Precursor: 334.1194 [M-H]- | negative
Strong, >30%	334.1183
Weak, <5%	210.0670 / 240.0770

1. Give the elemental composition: C19H17N3O3
2. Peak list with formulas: 240.0770 C13H10N3O2-
3. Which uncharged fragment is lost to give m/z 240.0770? C6H6O
4. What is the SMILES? Cc1ccc(CNc2ncnc3ccc(-c4ccc(CO)o4)cc23)o1
5. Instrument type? Orbitrap ID-X
6. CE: NCE 20
